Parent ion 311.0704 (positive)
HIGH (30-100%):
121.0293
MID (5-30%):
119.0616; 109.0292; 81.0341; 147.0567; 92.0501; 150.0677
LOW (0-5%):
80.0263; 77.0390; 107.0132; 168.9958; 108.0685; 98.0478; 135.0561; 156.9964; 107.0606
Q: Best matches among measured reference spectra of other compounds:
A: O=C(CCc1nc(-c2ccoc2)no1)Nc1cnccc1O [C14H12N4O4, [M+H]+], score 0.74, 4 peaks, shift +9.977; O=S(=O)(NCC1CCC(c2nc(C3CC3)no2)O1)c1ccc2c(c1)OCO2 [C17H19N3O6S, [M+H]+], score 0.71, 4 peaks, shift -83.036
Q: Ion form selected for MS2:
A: [M+H]+
Q: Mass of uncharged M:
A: 310.0623
Q: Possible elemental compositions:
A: C10H15FN2O6S (-1.2 ppm), C13H14N2O5S (+2.5 ppm), C11H19O6PS (-2.8 ppm), C15H11N4O2P (+3.7 ppm); 77 CHNOPSFCl formulas within 10 ppm
Q: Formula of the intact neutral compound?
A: C13H14N2O5S
Q: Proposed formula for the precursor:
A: C13H15N2O5S+
Q: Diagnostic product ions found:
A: 77.0390 = phenyl
Q: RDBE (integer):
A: 8
Q: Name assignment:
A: 3-[(3,4-dihydro-2H-1,5-benzodioxepine-7-sulfonyl)methyl]-5-methyl-1,2,4-oxadiazole
Q: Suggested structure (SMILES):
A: c12ccc(S(=O)(=O)Cc3noc(C)n3)cc1OCCCO2
Q: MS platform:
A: Bruker timsTOF Pro 2
Q: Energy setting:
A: 60 eV
Q: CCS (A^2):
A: 171.8
